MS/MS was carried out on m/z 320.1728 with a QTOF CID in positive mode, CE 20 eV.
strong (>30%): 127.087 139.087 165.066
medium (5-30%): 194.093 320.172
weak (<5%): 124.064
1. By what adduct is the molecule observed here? [M+H]+
2. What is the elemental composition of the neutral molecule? C15H21N5O3
3. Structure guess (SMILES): COc1c(CNC(=O)c2nn3c(c2C)OCCC3)c(C)nn1C
